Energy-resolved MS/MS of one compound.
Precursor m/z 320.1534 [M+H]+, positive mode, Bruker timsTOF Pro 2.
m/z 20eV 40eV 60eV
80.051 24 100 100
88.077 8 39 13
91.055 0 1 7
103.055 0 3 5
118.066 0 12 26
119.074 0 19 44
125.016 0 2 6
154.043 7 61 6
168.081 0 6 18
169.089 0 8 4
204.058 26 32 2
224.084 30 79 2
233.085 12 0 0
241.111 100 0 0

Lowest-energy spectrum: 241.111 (C12H18ClN2O+) on top. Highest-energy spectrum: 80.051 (C5H6N+) on top.
Fragments	241.111 C12H18ClN2O+, 233.085 C13H14ClN2+, 224.084 C12H15ClNO+, 204.058 C12H11ClN+, 168.081 C12H10N+, 154.043 C8H9ClN+, 119.074 C8H9N+, 118.066 C8H8N+
Formula	C17H22ClN3O
Smiles	C(CNCc1cc[nH]c1)(c1cccc(Cl)c1)N1CCOCC1
Name	[2-(3-chlorophenyl)-2-(morpholin-4-yl)ethyl][(1H-pyrrol-3-yl)methyl]amine
